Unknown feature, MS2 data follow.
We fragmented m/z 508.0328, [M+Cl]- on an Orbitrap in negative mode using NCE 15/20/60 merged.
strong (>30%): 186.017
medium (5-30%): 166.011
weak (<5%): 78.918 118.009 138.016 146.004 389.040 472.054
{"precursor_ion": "C20H13ClF6N3O2S-", "fragments": "186.017 C8H3F3NO-; 166.011 C8H2F2NO-; 138.016 C7H2F2N-", "formula": "C20H13F6N3O2S", "groups": "amide, nitrile, thioether, benzene ring, trifluoromethyl", "smiles": "CC(C#N)(COc1cc(C#N)ccc1C(F)(F)F)NC(=O)c1ccc(SC(F)(F)F)cc1", "name": "Monepantel"}
